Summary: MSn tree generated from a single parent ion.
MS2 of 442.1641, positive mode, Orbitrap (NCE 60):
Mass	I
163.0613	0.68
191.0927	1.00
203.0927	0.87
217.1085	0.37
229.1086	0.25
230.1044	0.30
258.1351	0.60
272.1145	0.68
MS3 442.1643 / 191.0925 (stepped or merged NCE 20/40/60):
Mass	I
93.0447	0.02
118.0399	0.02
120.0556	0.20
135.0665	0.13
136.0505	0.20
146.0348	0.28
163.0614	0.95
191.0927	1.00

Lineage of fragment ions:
C22H25ClN5O3+, minus C13H14ClNO2 gives C9H11N4O+
ADDUCT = [M+H]+
FORMULA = C22H24ClN5O3
NAME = 2-{4-[2-(4-CHLORO-2-METHYLPHENOXY)ACETYL]PIPERAZIN-1-YL}-4-ETHYL-3H,4H-PYRIDO[3,4-B]PYRAZIN-3-ONE
SMILES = CCn1c(=O)c(N2CCN(C(=O)COc3ccc(Cl)cc3C)CC2)nc2ccncc21
